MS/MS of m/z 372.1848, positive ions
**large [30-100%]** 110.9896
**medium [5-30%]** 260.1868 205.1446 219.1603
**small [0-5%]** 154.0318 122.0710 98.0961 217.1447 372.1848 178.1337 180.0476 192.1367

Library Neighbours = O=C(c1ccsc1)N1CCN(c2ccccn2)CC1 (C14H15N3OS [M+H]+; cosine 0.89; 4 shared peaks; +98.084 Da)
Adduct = [M+H]+
Candidate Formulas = C11H29N7O3S2 (+0.5 ppm), C15H30FNO6S (-0.7 ppm), C19H25N5OS (-1.2 ppm), C14H25F4N5S (+2.3 ppm), C14H20F3N9 (-5.0 ppm); 26 CHNOPSFCl formulas within 5 ppm
Formula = C19H25N5OS
Fragments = 260.1868 C14H22N5+, 219.1603 C12H19N4+, 205.1446 C11H17N4+, 154.0318 C7H8NOS+, 110.9896 C5H3OS+
Smiles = CC1CCN(c2ccc(N3CCN(C(=O)c4cccs4)CC3)nn2)CC1
Instrument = Orbitrap ID-X
Collision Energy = NCE 60
